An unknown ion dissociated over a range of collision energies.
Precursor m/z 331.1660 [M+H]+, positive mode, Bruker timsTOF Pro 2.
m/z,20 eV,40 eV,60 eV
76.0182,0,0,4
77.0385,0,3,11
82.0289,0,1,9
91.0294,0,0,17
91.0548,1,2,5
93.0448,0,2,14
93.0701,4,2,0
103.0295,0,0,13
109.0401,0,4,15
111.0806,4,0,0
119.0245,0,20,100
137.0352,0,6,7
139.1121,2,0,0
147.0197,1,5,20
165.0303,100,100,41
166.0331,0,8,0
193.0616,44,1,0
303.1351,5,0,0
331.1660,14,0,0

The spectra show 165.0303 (C7H5N2O3+) as the strongest signal at low energy, with 119.0245 (C6H3N2O+) taking its place at high energy.
Question: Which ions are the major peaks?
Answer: 193.0616 C9H9N2O3+; 165.0303 C7H5N2O3+; 147.0197 C7H3N2O2+; 119.0245 C6H3N2O+; 103.0295 C6H3N2+; 93.0448 C5H5N2+; 91.0294 C5H3N2+; 77.0385 C6H5+
Question: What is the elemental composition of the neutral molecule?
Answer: C18H22N2O4
Question: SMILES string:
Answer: CCOC1CC(OC(=O)c2cnc3onc(CC)c3c2)C12CCC2
